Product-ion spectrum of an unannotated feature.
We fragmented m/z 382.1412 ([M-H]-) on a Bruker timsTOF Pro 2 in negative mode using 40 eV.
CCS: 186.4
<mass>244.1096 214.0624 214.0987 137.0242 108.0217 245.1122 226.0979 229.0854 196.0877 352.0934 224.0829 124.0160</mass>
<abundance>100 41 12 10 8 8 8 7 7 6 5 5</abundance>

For [M-H]- the neutral molecule weighs 382.1412 + 1.0073 = 383.1485.
101 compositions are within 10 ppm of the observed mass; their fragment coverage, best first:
C13H21N9O3S -0.9 ppm, 100%
C20H21N3O5 +0.9 ppm, 100%
C10H19F2N9O5 +2.0 ppm, 100%
Candidate C20H21N3O5 preferred (+0.9 ppm, RDBE 12); candidates such as C13H21N9O3S achieve the same coverage only with more heteroatom kinds.
With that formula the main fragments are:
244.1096 C13H14N3O2-, loss of C7H6O3
226.0979 C13H12N3O-, loss of C7H8O4
214.0987 C12H12N3O-, loss of C8H8O4
214.0624 C11H8N3O2-, loss of C9H12O3
137.0242 C7H5O3-, loss of C13H15N3O2
Correct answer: CC1C(=O)Nc2cc(C(=O)NCCOc3ccc4c(c3)OCO4)ccc2N1C with formula C20H21N3O5
